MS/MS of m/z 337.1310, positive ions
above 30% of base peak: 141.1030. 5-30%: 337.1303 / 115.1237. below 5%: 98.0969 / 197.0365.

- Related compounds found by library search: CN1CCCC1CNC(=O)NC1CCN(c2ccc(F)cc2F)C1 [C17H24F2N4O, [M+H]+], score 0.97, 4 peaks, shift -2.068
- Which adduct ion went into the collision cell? [M+H]+
- Monoisotopic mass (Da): 336.1232
- Formula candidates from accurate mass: C13H19F3N4OS (+1.7 ppm), C9H21N8O2PS (-2.5 ppm), C18H16F4N2 (-3.7 ppm), C23H16N2O (-7.6 ppm); 65 CHNOPSFCl formulas within 10 ppm
- Identify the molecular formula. C13H19F3N4OS
- What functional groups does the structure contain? tertiary amine, urea, piperidine, thiazole, trifluoromethyl
- Putative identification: 1-(1-methylpiperidin-4-yl)-3-{2-[4-(trifluoromethyl)-1,3-thiazol-2-yl]ethyl}urea
- What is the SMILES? FC(F)(F)c1csc(CCNC(=O)NC2CCN(C)CC2)n1
- Which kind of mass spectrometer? Bruker timsTOF Pro 2
- Collision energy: 20 eV
- Collision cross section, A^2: 170.1
